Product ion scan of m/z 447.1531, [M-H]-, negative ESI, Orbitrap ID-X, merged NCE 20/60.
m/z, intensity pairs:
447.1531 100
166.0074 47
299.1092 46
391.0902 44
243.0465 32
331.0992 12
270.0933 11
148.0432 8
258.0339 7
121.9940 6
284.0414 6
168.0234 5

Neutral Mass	448.1603
Precursor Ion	C21H27N4O3S2-
Neutral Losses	C4H8 (butene) to 391.0902
Formula	C21H28N4O3S2
Rdbe	10
Smiles	CC(C)(C)n1nc2c(c1NC(=O)c1ccc(S(=O)(=O)N3CCCCC3)cc1)CSC2
